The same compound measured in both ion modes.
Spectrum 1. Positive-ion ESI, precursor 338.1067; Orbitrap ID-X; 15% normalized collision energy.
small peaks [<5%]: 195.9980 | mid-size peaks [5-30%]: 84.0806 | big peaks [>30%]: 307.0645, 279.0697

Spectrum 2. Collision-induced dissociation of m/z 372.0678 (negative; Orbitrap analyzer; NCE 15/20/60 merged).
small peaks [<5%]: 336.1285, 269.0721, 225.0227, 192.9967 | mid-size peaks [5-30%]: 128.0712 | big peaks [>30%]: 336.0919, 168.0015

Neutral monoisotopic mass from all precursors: 337.0994 from 338.1067 as [M+H]+, 337.0984 from 372.0678 as [M+Cl]-.
- What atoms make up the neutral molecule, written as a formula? C16H17ClFN3O2
- Interpreted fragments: from the [M+H]+ precursor, 307.0645 C15H13ClFN2O2+; 279.0697 C14H13ClFN2O+; 84.0806 C5H10N+
- Structure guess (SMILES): CNC(=O)C1CCCCN1C(=O)c1[nH]c2ccc(F)cc2c1Cl
- Identified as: 1-(3-chloro-5-fluoro-1H-indole-2-carbonyl)-N-methylpiperidine-2-carboxamide
